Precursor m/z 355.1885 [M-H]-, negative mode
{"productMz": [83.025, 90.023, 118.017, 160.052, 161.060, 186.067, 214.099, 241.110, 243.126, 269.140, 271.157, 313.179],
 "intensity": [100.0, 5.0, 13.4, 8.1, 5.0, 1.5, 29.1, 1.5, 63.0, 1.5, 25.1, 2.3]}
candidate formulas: C18H24N6O2 (-0.8 ppm), C26H25F (+4.9 ppm), C21H28N2OS (+9.9 ppm); 46 CHNOPSFCl formulas within 10 ppm
formula: C18H24N6O2
fragments: 243.126 C13H15N4O-; 214.099 C12H12N3O-; 83.025 C3H3N2O-
rdbe: 10
groups: amide, tertiary amine, nitrile
smiles: CCN(Cc1noc(C)n1)C1CCCN(C(=O)c2c[nH]c(C#N)c2)CC1
instrument: Bruker timsTOF Pro 2
collision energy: 40 eV
ccs: 183.9
